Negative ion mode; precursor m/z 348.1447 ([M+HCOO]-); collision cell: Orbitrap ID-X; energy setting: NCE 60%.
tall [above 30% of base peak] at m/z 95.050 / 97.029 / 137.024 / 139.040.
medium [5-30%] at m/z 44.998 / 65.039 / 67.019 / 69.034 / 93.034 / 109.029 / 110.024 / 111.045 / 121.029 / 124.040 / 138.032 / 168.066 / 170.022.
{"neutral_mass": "303.1471", "fragments": "139.040 C7H7O3-, 138.032 C7H6O3-, 137.024 C7H5O3-, 111.045 C6H7O2-, 109.029 C6H5O2-, 95.050 C6H7O-, 93.034 C6H5O-, 69.034 C4H5O-", "formula": "C17H21NO4", "class": "Benzenoids > Benzene and substituted derivatives > Phenethylamines", "smiles": "CC(Cc1ccc(O)cc1)NCC(O)c1cc(O)cc(O)c1", "name": "fenoterol"}
